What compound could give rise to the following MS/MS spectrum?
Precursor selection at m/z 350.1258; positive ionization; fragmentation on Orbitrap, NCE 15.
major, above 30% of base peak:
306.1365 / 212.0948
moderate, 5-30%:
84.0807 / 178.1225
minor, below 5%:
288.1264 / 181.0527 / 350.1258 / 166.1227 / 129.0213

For [M+H]+ the neutral molecule weighs 350.1258 - 1.0073 = 349.1185.
Got 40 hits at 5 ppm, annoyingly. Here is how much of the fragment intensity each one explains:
C15H16FN5O4 -0.3 ppm, 100%
C16H20N3O4P -1.8 ppm, 100%
C17H20ClN3O3 -2.3 ppm, 100%
C14H23NO7S -2.9 ppm, 100%
On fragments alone C17H20ClN3O3 and C15H16FN5O4 are a draw. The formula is C17H20ClN3O3 (-2.3 ppm, RDBE 9).
Subformula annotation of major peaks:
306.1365 C16H21ClN3O+, loss of carbon dioxide (CO2)
288.1264 C16H19ClN3+, loss of CH2O3
212.0948 C10H15ClN3+, loss of C7H6O3
178.1225 C11H16NO+, loss of C6H5ClN2O2
84.0807 C5H10N+, loss of C12H11ClN2O3; tetrahydropyridinium (piperidine type)
The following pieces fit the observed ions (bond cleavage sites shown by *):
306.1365 *C1(C(=O)N2CCC(Nc3ncccc3Cl)CC2)CC=CC1
212.0948 *N1CCC(Nc2ncccc2Cl)CC1
178.1225 *C1CCN(C(=O)C2(*)CC=CC2)CC1
84.0807 *C1CCN(*)CC1
Assigned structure O=C(O)C1(C(=O)N2CCC(Nc3ncccc3Cl)CC2)CC=CC1; molecular formula C17H20ClN3O3.
